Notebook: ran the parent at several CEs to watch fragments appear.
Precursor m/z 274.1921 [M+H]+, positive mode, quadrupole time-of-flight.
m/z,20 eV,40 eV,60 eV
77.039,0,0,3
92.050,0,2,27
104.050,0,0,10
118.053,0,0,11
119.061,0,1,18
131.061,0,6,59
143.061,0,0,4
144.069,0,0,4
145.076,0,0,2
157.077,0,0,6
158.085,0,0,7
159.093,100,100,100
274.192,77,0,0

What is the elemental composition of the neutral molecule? C16H23N3O. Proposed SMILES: CC1CN(CCCc2nc3ccccc3[nH]2)CC(C)O1.
